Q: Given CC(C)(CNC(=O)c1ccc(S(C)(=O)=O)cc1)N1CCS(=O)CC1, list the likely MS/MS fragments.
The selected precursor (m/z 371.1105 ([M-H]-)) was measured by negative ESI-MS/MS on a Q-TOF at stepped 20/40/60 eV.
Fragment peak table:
m=78.987 h=94 CH3O2S- | m=100.023 h=153 C4H6NS- | m=139.994 h=100 C6H4O2S- | m=142.069 h=165 C7H12NS- | m=148.040 h=59 | m=155.017 h=352 C7H7O2S- | m=252.069 h=102 C12H14NO3S- | m=295.113 h=64 C14H19N2O3S- | m=319.113 h=436 | m=353.101 h=140 C16H21N2O3S2- | m=371.111 h=999 C16H23N2O4S2-.
